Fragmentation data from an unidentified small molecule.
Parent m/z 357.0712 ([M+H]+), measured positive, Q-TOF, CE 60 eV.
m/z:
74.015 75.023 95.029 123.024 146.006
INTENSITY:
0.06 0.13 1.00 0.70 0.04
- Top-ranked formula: C18H13FN2O3S
- Inferred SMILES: c1c(-c2csc(NC(=O)c3ccc(F)cc3)n2)ccc2c1OCCO2
